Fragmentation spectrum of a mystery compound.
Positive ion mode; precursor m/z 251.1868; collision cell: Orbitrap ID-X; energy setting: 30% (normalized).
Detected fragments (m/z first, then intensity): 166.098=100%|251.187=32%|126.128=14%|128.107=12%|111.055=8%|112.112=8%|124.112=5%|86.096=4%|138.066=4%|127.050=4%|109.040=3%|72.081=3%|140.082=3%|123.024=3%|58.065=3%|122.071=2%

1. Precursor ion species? [M+H]+
2. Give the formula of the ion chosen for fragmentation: C13H23N4O+
3. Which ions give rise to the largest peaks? 166.098 C8H12N3O+; 138.066 C6H8N3O+; 111.055 C5H7N2O+; 109.040 C5H5N2O+; 86.096 C5H12N+
4. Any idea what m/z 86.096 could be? C5H12N+
5. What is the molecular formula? C13H22N4O
6. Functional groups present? urea; pyrazole
7. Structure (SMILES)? CCN(C(=O)Nc1c(C)nn(CC)c1C)C1CC1
